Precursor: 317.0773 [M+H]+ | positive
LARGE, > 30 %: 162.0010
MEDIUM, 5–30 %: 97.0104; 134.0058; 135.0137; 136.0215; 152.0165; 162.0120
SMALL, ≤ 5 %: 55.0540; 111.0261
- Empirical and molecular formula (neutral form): C16H16N2OS2
- Which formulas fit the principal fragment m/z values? 162.0010 C8H4NOS+, 136.0215 C7H6NS+, 135.0137 C7H5NS+, 134.0058 C7H4NS+, 55.0540 C4H7+
- Propose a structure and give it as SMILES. CC(C)(CNC(=O)c1ccc2ncsc2c1)c1ccsc1
- Which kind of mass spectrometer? Orbitrap ID-X
- CE: NCE 60
